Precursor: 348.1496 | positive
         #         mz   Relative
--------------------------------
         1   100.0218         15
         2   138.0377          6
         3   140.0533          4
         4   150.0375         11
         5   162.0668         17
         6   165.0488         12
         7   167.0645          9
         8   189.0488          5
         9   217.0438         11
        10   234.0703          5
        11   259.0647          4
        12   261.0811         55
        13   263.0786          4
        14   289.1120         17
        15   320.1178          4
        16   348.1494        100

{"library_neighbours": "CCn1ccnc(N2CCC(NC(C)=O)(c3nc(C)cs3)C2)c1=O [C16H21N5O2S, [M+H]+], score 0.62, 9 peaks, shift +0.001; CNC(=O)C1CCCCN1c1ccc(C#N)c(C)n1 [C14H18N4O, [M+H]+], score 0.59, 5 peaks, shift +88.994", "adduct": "[M+H]+", "neutral_mass": "347.1416", "formula": "C16H21N5O2S", "fragments": "289.1120 C14H17N4OS+, 261.0811 C12H13N4OS+, 162.0668 C8H8N3O+", "smiles": "CCOc1cc(N2CCC(NC(C)=O)(c3nc(C)cs3)C2)ncn1", "name": "N-[1-(6-ethoxypyrimidin-4-yl)-3-(4-methyl-1,3-thiazol-2-yl)pyrrolidin-3-yl]acetamide", "instrument": "Bruker timsTOF Pro 2", "collision_energy": "20/40/60 eV combined", "ccs": "184.4"}
